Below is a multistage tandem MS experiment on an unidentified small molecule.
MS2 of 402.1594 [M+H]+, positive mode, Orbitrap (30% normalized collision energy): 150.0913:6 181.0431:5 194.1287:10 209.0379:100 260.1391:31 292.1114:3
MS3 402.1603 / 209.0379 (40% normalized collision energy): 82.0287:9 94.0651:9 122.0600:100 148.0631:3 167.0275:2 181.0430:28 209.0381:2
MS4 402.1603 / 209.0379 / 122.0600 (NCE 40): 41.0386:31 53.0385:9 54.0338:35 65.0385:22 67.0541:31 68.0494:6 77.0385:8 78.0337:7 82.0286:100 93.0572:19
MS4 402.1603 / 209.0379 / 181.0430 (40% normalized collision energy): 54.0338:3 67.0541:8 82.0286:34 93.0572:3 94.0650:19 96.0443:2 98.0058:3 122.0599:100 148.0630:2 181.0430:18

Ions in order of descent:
C19H24N5O3S+, minus C10H15N3O gives C9H9N2O2S+, minus C2HNOS gives C7H8NO+
C19H24N5O3S+, minus C10H15N3O gives C9H9N2O2S+, minus CO gives C8H9N2OS+
1. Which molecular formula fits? C19H23N5O3S
2. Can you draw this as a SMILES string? Cc1ccc(OCC2CCN(C(=O)CC3CSc4ncc(C)c(=O)n43)C2)nn1
